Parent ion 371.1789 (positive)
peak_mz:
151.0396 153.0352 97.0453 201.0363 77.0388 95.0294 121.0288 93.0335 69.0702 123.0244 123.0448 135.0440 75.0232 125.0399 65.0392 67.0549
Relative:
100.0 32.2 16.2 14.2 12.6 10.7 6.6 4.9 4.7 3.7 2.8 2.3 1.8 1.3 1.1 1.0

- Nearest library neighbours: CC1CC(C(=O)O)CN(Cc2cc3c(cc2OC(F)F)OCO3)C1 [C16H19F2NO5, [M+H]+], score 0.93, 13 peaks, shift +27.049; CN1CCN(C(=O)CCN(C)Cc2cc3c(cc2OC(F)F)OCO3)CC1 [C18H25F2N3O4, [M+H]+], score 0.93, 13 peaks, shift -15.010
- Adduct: [M+H]+
- Uncharged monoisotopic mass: 370.1704
- Possible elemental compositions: C18H24F2N2O4 (+3.3 ppm), C12H25F2N6O3P (+6.1 ppm), C15H26ClF3N4O (-8.4 ppm); 74 CHNOPSFCl formulas within 10 ppm
- Give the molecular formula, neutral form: C18H24F2N2O4
- What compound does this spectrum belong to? 3-(cyclobutylmethyl)-1-{[6-(difluoromethoxy)-1,3-dioxaindan-5-yl]methyl}-3-(propan-2-yl)urea
- Canonical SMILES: CC(C)N(CC1CCC1)C(=O)NCc1cc2c(cc1OC(F)F)OCO2
- Instrument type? Bruker timsTOF Pro 2
- Collision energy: 60 eV
- Collision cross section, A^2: 184.7
